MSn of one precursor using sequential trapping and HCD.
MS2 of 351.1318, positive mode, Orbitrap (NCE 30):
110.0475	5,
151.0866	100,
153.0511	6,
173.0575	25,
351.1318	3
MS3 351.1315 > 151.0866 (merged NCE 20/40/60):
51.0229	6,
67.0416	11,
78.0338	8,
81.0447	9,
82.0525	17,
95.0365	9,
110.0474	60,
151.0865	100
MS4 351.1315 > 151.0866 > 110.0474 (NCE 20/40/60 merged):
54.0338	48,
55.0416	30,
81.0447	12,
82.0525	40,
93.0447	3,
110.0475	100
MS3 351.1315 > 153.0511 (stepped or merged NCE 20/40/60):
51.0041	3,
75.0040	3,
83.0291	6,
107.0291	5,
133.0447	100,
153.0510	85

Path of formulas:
C18H18F3N2O2+ -(C10H7F3O)-> C8H11N2O+ -(C3H5)-> C5H6N2O+
C18H18F3N2O2+ -(C9H11FN2O2)-> C9H7F2+
1. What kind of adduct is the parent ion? [M+H]+
2. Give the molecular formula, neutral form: C18H17F3N2O2
3. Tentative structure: CC1CN(C(=O)C(C)c2ccccc2C(F)(F)F)c2cccnc2O1
